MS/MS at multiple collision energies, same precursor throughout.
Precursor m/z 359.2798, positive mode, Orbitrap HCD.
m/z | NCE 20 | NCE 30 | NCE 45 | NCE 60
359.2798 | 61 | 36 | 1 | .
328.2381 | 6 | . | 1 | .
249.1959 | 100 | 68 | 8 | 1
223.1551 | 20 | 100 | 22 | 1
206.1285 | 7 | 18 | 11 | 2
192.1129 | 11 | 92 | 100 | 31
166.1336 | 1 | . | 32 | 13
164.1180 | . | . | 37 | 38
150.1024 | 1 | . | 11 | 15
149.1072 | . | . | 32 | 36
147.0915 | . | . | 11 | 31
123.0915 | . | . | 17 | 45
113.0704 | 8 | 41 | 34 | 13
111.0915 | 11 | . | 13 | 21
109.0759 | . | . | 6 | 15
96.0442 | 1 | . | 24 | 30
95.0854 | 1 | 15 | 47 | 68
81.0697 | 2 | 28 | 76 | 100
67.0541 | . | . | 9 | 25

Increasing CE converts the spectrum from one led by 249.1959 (C15H25N2O+) to one led by 81.0697 (C6H9+).
What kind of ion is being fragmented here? [M+H]+
Product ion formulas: 249.1959 C15H25N2O+, 223.1551 C11H19N4O+, 206.1285 C11H16N3O+, 192.1129 C10H14N3O+, 166.1336 C9H16N3+, 164.1180 C9H14N3+, 150.1024 C8H12N3+, 149.1072 C9H13N2+
Chemical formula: C21H34N4O
SMILES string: Cc1nn(C)c(C)c1C1C(NC2CCC3(CCCC3)CC2)CC(=O)N1C
